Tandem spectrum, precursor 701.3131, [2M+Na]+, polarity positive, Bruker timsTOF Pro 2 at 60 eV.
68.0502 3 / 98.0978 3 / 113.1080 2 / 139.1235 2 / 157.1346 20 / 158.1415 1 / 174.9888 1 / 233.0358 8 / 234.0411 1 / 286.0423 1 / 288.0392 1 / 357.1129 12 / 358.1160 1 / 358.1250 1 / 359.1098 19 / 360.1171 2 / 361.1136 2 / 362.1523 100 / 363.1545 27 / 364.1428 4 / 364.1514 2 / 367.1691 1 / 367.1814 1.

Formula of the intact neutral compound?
C16H25N3O3S
What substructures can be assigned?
amide, methoxy, urea, thiophene
In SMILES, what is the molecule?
C(CC1(CNC(=O)Nc2cc(C(=O)NCC)sc2C)CC1)OC
